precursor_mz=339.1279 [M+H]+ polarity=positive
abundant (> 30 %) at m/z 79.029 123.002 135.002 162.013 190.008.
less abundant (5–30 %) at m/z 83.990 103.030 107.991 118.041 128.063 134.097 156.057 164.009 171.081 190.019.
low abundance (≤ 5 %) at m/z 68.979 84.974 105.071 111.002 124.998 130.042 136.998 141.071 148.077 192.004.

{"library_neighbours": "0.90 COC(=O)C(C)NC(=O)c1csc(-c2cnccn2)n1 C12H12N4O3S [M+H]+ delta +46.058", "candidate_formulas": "C18H18N4OS (+1.5 ppm), C7H18ClF3N8O2 (+3.8 ppm), C17H22O5S (+5.4 ppm); 72 CHNOPSFCl formulas within 10 ppm", "formula": "C18H18N4OS", "fragments": "190.008 C8H4N3OS+; 162.013 C7H4N3S+; 123.002 C5H3N2S+", "smiles": "CCN(C(=O)c1csc(-c2cnccn2)n1)c1cc(C)cc(C)c1", "instrument": "Bruker timsTOF Pro 2", "collision_energy": "60 eV", "ccs": "182.0"}
